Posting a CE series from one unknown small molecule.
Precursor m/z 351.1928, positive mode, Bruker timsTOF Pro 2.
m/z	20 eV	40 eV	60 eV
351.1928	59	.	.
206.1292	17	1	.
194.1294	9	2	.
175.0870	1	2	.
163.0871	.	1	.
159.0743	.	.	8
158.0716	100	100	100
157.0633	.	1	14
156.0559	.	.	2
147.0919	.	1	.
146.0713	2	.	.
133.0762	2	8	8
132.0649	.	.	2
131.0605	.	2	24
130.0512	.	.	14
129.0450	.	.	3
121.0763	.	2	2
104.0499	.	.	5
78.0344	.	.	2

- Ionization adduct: [M+H]+
- Write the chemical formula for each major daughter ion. 206.1292 C11H16N3O+; 158.0716 C9H8N3+; 131.0605 C8H7N2+; 130.0512 C8H6N2+
- So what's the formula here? C19H22N6O
- Compound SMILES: CN1C(=O)CCC(CNc2ccnc3ccncc23)C1c1cnn(C)c1
